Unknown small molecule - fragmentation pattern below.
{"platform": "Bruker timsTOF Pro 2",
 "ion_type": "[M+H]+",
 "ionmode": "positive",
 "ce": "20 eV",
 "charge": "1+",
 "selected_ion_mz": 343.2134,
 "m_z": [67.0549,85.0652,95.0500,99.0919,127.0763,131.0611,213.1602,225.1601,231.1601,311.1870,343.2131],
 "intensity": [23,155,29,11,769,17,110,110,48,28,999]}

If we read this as [M+H]+, the neutral should be 343.2134 - 1.0073 = 342.2061 Da.
At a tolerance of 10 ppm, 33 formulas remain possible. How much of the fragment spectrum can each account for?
C10H28FN8O2P +1.3 ppm, 100%
C19H26N4O2 +1.6 ppm, 100%
C9H24F2N10O2 +2.8 ppm, 100%
Parsimony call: C19H26N4O2 (+1.6 ppm, RDBE 9) beats C9H24F2N10O2, which covers the fragments equally but needs more heteroatom kinds.
With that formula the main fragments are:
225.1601 C12H21N2O2+, loss of C7H6N2
213.1602 C11H21N2O2+, loss of C8H6N2
127.0763 C7H11O2+, loss of C12H16N4
85.0652 C5H9O+, loss of C14H18N4O
Assign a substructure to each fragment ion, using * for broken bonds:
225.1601 *CN1CCN(C(=O)C2(CCOC)CC2)CC1
213.1602 *N1CCN(C(=O)C2(CCOC)CC2)CC1
127.0763 *C(=O)C1(CCOC)CC1
85.0652 *OCCC1(*)CC1
Result: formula C19H26N4O2, SMILES n1c(CN2CCN(C(=O)C3(CCOC)CC3)CC2)[nH]c2ccccc12
